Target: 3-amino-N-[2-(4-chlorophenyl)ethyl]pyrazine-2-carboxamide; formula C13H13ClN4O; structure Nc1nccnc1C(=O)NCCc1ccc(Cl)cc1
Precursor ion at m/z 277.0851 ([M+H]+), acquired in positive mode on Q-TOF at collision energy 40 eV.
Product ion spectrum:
| m/z | rel. int. |
|---|---|
| 67.0298 | 2 |
| 77.0391 | 6 |
| 94.0404 | 100 |
| 96.0571 | 3 |
| 103.0546 | 45 |
| 122.0356 | 5 |
| 139.0316 | 35 |
Collision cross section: 163.8
